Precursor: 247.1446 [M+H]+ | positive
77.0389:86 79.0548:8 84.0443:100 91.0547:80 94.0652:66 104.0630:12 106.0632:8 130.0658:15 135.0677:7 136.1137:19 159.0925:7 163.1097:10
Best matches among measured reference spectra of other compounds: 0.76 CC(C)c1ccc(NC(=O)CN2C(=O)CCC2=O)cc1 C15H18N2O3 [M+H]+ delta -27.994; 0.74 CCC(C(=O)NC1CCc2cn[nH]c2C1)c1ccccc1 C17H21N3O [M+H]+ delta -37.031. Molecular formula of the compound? C14H18N2O2. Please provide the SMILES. CC(C)c1cccc(NC(=O)C2CCC(=O)N2)c1. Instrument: Bruker timsTOF Pro 2. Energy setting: 60 eV. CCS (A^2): 165.9.
